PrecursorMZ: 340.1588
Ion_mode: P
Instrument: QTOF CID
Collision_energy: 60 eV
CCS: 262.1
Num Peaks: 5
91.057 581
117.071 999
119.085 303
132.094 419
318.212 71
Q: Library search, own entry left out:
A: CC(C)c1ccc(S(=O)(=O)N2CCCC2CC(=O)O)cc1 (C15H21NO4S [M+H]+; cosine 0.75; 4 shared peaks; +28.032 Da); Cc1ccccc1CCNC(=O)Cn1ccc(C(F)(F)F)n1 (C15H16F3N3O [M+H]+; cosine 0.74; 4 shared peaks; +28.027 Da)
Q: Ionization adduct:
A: [M+H]+
Q: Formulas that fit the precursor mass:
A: C10H22F5N5S (-0.2 ppm), C7H21ClF3N9O (+1.6 ppm), C17H25NO4S (+3.2 ppm), C15H28ClFNO2P (-4.4 ppm), C21H17N5 (+9.2 ppm); 41 CHNOPSFCl formulas within 10 ppm
Q: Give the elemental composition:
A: C17H25NO4S
Q: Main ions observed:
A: 132.094 C10H12+, 119.085 C9H11+, 117.071 C9H9+
Q: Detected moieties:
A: ester; sulfone; tertiary amine; benzene ring
Q: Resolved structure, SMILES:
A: CC(C)(C)c1ccc(COC(=O)CN2CCS(=O)(=O)CC2)cc1
